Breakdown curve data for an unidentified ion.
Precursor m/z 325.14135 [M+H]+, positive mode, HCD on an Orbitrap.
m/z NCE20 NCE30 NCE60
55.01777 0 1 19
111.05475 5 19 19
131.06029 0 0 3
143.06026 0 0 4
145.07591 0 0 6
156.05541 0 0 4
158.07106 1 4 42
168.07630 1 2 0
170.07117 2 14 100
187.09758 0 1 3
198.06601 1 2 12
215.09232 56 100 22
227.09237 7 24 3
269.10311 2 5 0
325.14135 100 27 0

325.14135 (C16H17N6O2+) dominates at low energy and 170.07117 (C10H8N3+) at high energy.
Formula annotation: C16H16N6O2. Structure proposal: Cc1noc(CCN2CC(O)=C(c3nc4ccccc4[nH]3)C2=N)n1.
